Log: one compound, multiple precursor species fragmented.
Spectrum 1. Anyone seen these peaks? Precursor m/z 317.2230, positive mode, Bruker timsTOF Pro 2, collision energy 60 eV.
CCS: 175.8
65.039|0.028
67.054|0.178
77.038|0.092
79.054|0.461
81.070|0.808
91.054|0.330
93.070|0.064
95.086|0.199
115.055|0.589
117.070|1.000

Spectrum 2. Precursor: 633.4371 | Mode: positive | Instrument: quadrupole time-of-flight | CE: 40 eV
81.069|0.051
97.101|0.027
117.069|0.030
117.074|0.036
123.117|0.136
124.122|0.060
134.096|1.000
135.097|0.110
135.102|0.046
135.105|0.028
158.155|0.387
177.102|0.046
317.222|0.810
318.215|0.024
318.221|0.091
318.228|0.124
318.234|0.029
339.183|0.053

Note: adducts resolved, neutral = 316.2157 from 317.2230 as [M+H]+; 316.2149 from 633.4371 as [2M+H]+.
Molecular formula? C19H28N2O2. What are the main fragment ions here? from the [M+H]+ precursor, 117.070 C9H9+, 115.055 C9H7+, 91.054 C7H7+, 81.070 C6H9+, 79.054 C6H7+. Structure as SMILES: CC(CCO)C1(CNC(=O)NC2Cc3ccccc3C2)CCC1. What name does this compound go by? 1-(2,3-dihydro-1H-inden-2-yl)-3-{[1-(4-hydroxybutan-2-yl)cyclobutyl]methyl}urea.
